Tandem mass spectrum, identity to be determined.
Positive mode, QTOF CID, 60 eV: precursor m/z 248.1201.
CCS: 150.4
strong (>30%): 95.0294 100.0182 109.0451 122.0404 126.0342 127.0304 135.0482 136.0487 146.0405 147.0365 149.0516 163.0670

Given [M+H]+, one obtains M = 248.1201 - 1.0073 = 247.1128 Da.
11 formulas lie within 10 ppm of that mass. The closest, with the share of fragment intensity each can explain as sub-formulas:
C10H15F2N3O2 -1.7 ppm, 34%
C5H16ClF2N7 +1.8 ppm, 25%
C13H14FN3O +3.0 ppm, 94%
C6H11F2N9 +9.2 ppm, 94%
Candidates C13H14FN3O and C6H11F2N9 explain the spectrum equally; C13H14FN3O is correct (+3.0 ppm, RDBE 8).
Annotated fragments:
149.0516 C8H6FN2+, loss of C5H9NO
147.0365 C8H4FN2+, loss of C5H11NO
109.0451 C7H6F+, loss of C6H9N3O; fluorobenzyl
Bond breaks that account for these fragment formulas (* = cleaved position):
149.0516 *c1ncnc2cccc(F)c12
147.0365 *c1ncnc2cccc(F)c12
Formula C13H14FN3O - structure C1COC(C)CN1c1ncnc2cccc(F)c12.
